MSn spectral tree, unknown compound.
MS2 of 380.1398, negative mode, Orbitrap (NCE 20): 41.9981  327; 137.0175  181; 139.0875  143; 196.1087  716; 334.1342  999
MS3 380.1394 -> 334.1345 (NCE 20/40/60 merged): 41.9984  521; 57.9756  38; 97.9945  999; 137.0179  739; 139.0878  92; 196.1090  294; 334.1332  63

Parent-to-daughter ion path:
C16H22N5O4S- -(CH2O2)-> C15H20N5O2S-
Determine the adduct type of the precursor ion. [M+HCOO]-
Predicted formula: C15H21N5O2S
Proposed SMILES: c1cn2c(C)c(C(=O)NC3CCN(CC(=O)NC)CC3)sc2n1
